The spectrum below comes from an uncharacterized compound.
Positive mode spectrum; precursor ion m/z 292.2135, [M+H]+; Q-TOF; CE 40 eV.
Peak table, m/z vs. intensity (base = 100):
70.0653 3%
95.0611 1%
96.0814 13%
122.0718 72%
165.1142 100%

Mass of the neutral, [M+H]+ basis: 292.2135 - 1.0073 = 291.2062 Da
10 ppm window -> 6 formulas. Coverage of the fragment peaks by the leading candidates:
C15H25N5O +1.1 ppm, 100%
C12H26FN5O2 -2.8 ppm, 100%
C13H30N3O2P -4.6 ppm, 61%
C14H30ClN3O -5.2 ppm, 54%
Tie-break: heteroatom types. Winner C15H25N5O (+1.1 ppm, RDBE 6); runner-up C12H26FN5O2 needs more element kinds.
Diagnostic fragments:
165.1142 C8H13N4+, loss of C7H13NO
122.0718 C6H8N3+, loss of C9H18N2O
96.0814 C6H10N+, loss of C9H16N4O
Annotated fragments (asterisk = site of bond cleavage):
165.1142 *CN1CCC(c2nnc[nH]2)CC1
96.0814 *N1CCCCC1C
Best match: 1-(2-methylpiperidin-1-yl)-2-[4-(4H-1,2,4-triazol-3-yl)piperidin-1-yl]ethan-1-one (C15H25N5O), SMILES CC1CCCCN1C(=O)CN1CCC(c2nnc[nH]2)CC1
